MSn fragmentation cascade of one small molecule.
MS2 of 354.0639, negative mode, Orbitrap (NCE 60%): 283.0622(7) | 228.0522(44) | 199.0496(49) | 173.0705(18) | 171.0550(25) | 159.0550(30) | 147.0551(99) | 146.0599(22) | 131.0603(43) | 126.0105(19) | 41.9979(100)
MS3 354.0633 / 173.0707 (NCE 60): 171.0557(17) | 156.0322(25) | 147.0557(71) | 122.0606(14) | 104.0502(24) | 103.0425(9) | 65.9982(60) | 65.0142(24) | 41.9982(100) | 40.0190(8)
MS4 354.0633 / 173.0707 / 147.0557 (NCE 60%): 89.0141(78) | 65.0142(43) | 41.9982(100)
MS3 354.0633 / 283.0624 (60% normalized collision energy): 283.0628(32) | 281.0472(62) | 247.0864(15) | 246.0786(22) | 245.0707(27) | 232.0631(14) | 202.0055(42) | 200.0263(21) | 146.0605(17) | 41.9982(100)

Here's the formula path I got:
C18H13ClN3O3-, minus C8H4ClNO2 gives C10H9N2O-, minus C2H2 gives C8H7N2O-
C18H13ClN3O3-, minus C2HNO2 gives C16H12ClN2O-
{"adduct": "[M-H]-", "formula": "C18H14ClN3O3", "smiles": "Cc1cc(C)c2c3c(oc2n1)C(=O)N(c1cccc(Cl)c1)CC(=O)N3"}
